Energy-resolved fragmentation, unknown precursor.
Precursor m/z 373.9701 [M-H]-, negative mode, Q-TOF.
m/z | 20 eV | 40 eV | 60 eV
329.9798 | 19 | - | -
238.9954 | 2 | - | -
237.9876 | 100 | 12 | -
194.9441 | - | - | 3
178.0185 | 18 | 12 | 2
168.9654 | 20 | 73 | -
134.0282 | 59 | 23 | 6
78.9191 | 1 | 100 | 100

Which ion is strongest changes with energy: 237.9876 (C10H9BrNO-) at the low end, 78.9191 (Br-) at the high end.
1. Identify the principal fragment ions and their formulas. 329.9798 C12H13BrNO3S-, 237.9876 C10H9BrNO-, 178.0185 C5H8NO4S-, 168.9654 C7H6Br-, 134.0282 C4H8NO2S-, 78.9191 Br-
2. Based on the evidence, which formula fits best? C13H14BrNO5S
3. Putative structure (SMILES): O=C(O)C1CS(=O)(=O)CCN1C(=O)Cc1ccc(Br)cc1
